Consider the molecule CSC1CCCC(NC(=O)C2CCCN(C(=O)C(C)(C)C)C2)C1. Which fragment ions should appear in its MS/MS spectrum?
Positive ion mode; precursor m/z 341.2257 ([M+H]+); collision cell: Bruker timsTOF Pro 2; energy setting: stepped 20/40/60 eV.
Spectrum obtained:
INTENSE (30-100%):
341.226
MODERATE (5-30%):
81.070, 84.081, 111.092, 129.074, 196.135, 239.158, 257.169
FAINT (0-5%):
79.055, 98.097, 112.076, 141.103, 146.100, 168.139, 172.145, 195.150, 293.223
CCS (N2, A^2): 184.1
